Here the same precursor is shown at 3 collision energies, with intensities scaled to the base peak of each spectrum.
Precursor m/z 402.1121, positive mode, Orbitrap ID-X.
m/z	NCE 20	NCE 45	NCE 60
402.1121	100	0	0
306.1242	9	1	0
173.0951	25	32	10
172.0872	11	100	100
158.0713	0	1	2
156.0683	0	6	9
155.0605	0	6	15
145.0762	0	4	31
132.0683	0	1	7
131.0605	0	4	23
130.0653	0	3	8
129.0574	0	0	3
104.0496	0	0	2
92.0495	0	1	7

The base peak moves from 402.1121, C19H20N3O5S+, at the lowest energy to 172.0872, C10H10N3+, at the highest.
Adduct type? [M+H]+
What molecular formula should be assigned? C19H19N3O5S
In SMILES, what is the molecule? COC(=O)c1ccc(S(=O)(=O)Nc2cc(C)nn2-c2ccccc2)cc1OC
